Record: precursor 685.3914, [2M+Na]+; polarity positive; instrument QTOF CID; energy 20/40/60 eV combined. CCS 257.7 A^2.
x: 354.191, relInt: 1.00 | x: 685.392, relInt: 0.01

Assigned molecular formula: C17H25N5O2.
